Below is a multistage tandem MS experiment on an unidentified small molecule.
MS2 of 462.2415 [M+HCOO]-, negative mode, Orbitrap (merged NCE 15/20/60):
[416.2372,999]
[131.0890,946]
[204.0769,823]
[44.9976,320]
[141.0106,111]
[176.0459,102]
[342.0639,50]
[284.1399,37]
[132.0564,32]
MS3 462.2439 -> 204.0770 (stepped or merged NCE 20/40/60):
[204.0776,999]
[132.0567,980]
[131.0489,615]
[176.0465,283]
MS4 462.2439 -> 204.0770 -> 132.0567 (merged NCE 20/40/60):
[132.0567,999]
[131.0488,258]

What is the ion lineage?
C23H36N3O5Si- -(C13H26O3Si)-> C10H10N3O2- -(C3H4O2)-> C7H6N3-
Formula: C22H35N3O3Si
Smiles: CCOC(=O)c1ccc2c(c1)nc(N)n2C1CCC(O[Si](C)(C)C(C)(C)C)CC1
